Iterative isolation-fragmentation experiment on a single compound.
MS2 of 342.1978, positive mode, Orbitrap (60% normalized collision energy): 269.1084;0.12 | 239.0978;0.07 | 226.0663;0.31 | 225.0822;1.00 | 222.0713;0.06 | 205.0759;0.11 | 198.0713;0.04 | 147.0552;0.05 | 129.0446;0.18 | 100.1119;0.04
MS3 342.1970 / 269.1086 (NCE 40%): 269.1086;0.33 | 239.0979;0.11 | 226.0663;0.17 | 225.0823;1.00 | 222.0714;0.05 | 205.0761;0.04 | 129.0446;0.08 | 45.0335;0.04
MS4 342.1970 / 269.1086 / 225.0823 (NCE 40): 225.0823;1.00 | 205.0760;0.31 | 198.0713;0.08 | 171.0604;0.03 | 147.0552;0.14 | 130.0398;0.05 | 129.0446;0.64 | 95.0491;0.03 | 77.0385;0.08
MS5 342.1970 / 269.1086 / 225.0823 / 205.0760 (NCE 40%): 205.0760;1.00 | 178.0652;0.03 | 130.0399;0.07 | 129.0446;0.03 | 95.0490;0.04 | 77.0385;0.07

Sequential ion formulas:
C20H25FN3O+, minus C4H11N gives C16H14FN2O+, minus C2H4O gives C14H10FN2+, minus FH gives C14H9N2+
1. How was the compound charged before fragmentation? [M+H]+
2. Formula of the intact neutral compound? C20H24FN3O
3. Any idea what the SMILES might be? CCN(CC)CCN1C(=O)c2ccccc2NC1c1cccc(F)c1
